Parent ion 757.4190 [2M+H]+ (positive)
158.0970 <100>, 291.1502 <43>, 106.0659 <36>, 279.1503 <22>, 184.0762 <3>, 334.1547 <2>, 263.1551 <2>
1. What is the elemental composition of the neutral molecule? C22H26N4O2
2. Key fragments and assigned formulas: 291.1502 C19H19N2O+; 279.1503 C18H19N2O+; 158.0970 C11H12N+; 106.0659 C7H8N+
3. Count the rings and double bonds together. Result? 12
4. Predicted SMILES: CCNC(=O)NCc1ccc(NC(=O)Cc2cn(CC)c3ccccc23)cc1
5. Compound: 2-(1-ethyl-1H-indol-3-yl)-N-(4-{[(ethylcarbamoyl)amino]methyl}phenyl)acetamide
6. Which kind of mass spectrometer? Bruker timsTOF Pro 2
7. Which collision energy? 60 eV
8. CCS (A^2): 273.7
